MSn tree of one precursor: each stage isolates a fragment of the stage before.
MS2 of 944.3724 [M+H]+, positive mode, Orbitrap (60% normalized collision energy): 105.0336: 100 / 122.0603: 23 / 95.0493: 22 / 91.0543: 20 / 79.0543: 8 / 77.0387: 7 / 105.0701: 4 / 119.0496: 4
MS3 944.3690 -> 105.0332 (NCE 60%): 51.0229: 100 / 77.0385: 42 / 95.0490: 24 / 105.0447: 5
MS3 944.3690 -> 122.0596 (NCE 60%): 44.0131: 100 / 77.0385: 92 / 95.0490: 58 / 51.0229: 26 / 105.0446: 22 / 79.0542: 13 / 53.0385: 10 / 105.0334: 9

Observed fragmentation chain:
C50H58NO17+ -(C43H53NO16)-> C7H5O+
C50H58NO17+ -(C43H50O16)-> C7H8NO+
Chemical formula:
C50H57NO17
Give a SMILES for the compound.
CC(=O)OC12COC1CC(OC1OCC(O)C(O)C1O)C1(C)C(=O)C(O)C3=C(C)C(OC(=O)C(O)C(NC(=O)c4ccccc4)c4ccccc4)CC(O)(C(OC(=O)c4ccccc4)C21)C3(C)C
Which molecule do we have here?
10-Deacetyl-7-xylosyl Paclitaxel
